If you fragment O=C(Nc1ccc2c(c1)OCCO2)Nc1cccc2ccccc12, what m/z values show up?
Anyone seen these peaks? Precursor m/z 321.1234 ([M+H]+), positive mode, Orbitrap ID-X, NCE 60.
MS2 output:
strong (>30%): 144.0806 [C10H10N+]
medium (5-30%): 143.0728 [C10H9N+] 155.0602 [C10H7N2+] 117.0696 145.0646 152.0705 [C8H10NO2+] 150.0548 [C8H8NO2+]
weak (<5%): 96.0441 [C5H6NO+]
